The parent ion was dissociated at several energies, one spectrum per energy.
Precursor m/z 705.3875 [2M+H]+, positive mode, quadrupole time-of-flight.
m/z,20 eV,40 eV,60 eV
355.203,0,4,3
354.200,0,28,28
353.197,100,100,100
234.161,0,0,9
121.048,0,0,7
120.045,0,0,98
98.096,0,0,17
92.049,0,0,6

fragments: 353.197 C20H25N4O2+; 120.045 C7H6NO+; 98.096 C6H12N+
formula: C20H24N4O2
smiles: Cc1ccncc1C(=O)NCCC1CCN(C(=O)c2cnccc2C)C1
